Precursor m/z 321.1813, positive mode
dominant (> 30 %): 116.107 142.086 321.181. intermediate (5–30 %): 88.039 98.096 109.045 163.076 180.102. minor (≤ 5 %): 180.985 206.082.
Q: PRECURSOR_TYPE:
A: [M+H]+
Q: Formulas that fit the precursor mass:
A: C17H30ClFS (-0.2 ppm), C17H24N2O4 (+1.3 ppm), C18H20N6 (-2.9 ppm), C15H29O5P (-3.9 ppm), C16H29ClO4 (-4.4 ppm); 13 CHNOPSFCl formulas within 5 ppm
Q: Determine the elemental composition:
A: C17H24N2O4
Q: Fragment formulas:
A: 180.102 C10H14NO2+, 163.076 C10H11O2+, 142.086 C7H12NO2+, 116.107 C6H14NO+, 98.096 C6H12N+
Q: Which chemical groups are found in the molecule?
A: alcohol, urea, benzene ring, piperidine
Q: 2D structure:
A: O=C(NCCc1ccc2c(c1)OCCO2)N1CCCC(CO)C1
Q: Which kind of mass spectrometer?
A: Orbitrap ID-X
Q: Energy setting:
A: NCE 20%
